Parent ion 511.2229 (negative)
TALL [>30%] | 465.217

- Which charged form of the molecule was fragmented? [M+HCOO]-
- Predicted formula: C23H27FN8O2
- For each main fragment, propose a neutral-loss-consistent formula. 465.217 C23H26FN8O2-
- Rings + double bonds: 14
- Structure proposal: O=C(Nc1ccc(F)c(NC(=O)C2CCCCC2)c1)C1CCN(c2ccc3nnnn3n2)CC1
- Instrument: Orbitrap ID-X
- CE: NCE 15%
